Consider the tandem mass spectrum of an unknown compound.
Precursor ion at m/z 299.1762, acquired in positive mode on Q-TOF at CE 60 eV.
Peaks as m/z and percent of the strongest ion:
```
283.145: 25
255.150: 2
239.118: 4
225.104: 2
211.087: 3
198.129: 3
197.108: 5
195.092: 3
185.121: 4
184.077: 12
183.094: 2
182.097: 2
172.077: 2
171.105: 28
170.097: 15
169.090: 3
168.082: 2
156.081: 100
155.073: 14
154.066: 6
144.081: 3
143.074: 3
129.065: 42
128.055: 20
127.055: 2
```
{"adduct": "[M+H]+", "formula": "C18H22N2O2", "smiles": "CC1CN(C(=O)c2cc(C(C)C)nc3ccccc23)CCO1"}
